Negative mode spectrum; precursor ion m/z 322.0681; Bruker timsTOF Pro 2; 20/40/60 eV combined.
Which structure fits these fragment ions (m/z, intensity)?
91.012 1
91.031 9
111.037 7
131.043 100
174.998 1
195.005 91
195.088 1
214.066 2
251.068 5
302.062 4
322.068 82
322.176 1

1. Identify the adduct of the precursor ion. [M-H]-
2. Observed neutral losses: FH (hydrogen fluoride) to 302.062
3. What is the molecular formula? C11H15F2N3O4S
4. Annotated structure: C(=O)(O)C1CCCCN1S(=O)(=O)c1cnn(CC(F)F)c1
5. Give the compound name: 1-{[1-(2,2-difluoroethyl)-1H-pyrazol-4-yl]sulfonyl}piperidine-2-carboxylic acid
